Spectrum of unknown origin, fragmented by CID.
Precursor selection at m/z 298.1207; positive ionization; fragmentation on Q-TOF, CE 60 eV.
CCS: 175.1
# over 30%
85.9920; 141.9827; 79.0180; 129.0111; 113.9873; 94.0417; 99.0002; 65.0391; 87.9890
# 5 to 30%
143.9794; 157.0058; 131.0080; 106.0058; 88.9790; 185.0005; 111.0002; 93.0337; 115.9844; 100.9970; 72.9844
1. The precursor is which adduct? [M+H]+
2. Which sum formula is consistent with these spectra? C15H20ClNO3
3. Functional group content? amide; methoxy; benzene ring; aryl chloride
4. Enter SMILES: Clc1cc(C(=O)NC2CC2)cc(OC)c1OCC(C)C
